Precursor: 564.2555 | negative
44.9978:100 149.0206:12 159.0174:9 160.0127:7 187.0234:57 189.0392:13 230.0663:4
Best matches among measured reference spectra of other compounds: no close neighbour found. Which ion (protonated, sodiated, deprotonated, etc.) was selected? [M+HCOO]-. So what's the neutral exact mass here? 519.2570. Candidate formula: C25H32F3N7O2. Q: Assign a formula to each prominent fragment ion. 189.0392 C6H4F3N4-, 187.0234 C6H2F3N4-, 160.0127 C5HF3N3-. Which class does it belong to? Organoheterocyclic compounds > Piperidines > Phenylpiperidines. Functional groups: amide, tertiary amine, benzene ring, piperidine, piperazine, trifluoromethyl. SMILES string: CC(=O)N1CCN(CCOc2ccc(C3CCN(C4=Nn5c(nnc5C(F)(F)F)CC4)CC3)cc2)CC1. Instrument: Orbitrap ID-X. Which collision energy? NCE 60.
